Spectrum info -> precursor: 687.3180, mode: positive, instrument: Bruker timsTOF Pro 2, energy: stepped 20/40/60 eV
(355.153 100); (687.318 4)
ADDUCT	[2M+Na]+
FORMULA	C20H20N4O
